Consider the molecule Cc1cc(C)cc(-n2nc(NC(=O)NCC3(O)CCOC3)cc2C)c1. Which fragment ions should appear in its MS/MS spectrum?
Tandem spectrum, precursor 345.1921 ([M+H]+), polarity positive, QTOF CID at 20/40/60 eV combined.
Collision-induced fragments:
MAJOR at m/z 345.192 [C18H25N4O3+]	228.113 [C13H14N3O+].
MODERATE at m/z 327.182 [C18H23N4O2+]	202.134 [C12H16N3+]	185.105 [C7H13N4O2+]	161.109	160.107	159.093	158.097	145.088	144.079	83.049 [C5H7O+].
CCS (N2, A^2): 193.2
